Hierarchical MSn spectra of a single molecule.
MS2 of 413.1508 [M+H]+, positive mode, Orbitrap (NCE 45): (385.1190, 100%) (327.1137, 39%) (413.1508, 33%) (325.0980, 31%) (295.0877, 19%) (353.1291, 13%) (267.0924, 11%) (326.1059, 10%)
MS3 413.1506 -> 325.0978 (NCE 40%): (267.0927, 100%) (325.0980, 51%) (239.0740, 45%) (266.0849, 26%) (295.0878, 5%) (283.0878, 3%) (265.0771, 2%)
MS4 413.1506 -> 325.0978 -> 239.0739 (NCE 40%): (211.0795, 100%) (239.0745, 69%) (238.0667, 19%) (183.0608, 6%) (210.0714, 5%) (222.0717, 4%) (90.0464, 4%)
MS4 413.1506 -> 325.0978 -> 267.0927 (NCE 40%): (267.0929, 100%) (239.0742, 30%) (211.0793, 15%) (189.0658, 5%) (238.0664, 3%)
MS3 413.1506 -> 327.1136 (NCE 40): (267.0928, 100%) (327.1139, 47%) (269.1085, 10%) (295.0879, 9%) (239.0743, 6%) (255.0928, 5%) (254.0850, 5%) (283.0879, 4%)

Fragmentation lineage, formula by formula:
C22H22FN2O5+ -(C4H8O2)-> C18H14FN2O3+ -(C3H4NO2)-> C15H10FNO+
C22H22FN2O5+ -(C4H8O2)-> C18H14FN2O3+ -(C2H2O2)-> C16H12FN2O+
C22H22FN2O5+ -(C4H6O2)-> C18H16FN2O3+
{"formula": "C22H21FN2O5", "smiles": "CCOC(=O)COc1cc(-c2ccc(F)cc2)nc2ccc(NC(=O)COC)cc12", "name": "ETHYL 2-{[2-(4-FLUOROPHENYL)-6-(2-METHOXYACETAMIDO)QUINOLIN-4-YL]OXY}ACETATE"}
